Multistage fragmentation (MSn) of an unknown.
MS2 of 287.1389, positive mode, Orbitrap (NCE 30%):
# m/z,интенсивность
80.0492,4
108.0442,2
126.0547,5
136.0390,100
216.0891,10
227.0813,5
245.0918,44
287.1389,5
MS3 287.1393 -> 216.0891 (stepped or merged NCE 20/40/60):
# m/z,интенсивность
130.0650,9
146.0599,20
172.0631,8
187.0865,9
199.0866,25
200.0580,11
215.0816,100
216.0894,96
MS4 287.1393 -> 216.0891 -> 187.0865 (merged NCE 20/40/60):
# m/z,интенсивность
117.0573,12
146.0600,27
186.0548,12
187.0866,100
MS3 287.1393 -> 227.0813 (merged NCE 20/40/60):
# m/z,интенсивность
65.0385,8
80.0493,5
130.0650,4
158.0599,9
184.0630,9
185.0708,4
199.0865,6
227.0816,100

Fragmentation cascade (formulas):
C16H19N2O3+ -(C4H7O)-> C12H12N2O2+ -(CHO)-> C11H11N2O+
C16H19N2O3+ -(C3H8O)-> C13H11N2O2+
How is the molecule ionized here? [M+H]+
Top-ranked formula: C16H18N2O3
Translate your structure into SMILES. CC(C)Oc1ccccc1NC(=O)c1ccn(C)c(=O)c1
